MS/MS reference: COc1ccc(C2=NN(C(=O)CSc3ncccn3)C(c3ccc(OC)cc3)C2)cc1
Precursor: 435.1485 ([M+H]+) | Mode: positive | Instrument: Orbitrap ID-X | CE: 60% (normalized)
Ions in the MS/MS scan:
+ [0-5%]:
134.0598, 136.0755, 148.0754, 266.1180
++ [5-30%]:
98.0056, 113.0165, 150.0912
+++ [30-100%]:
125.0165, 153.0116
